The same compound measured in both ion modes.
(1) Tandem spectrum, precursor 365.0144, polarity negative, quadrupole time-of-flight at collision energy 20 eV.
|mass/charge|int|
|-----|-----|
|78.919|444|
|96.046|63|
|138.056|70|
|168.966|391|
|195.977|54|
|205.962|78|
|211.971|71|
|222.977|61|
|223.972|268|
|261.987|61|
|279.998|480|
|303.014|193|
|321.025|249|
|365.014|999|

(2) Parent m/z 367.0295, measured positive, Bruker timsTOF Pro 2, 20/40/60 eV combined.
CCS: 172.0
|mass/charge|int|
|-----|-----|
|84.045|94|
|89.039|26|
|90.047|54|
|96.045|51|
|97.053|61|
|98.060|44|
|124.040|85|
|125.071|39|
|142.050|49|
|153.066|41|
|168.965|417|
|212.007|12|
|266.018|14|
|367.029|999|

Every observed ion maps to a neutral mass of 366.0217 from 365.0144 as [M-H]-, 366.0222 from 367.0295 as [M+H]+.
{"formula": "C15H15BrN2O4", "fragments": "from the [M-H]- precursor, 321.025 C14H14BrN2O2-, 303.014 C14H12BrN2O-, 223.972 C9H7BrNO-, 168.966 C7H6Br-, 78.919 Br-", "name": "2-{N-[(3-bromophenyl)methyl]-1-(2,4-dimethyl-1,3-oxazol-5-yl)formamido}acetic acid", "smiles": "Cc1nc(C)c(C(=O)N(CC(=O)O)Cc2cccc(Br)c2)o1"}
